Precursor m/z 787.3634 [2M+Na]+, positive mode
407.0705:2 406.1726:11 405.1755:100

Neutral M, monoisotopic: 382.1868
Molecular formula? C20H25F3N2O2
Which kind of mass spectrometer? Bruker timsTOF Pro 2
Energy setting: 20 eV
CCS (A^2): 269.0
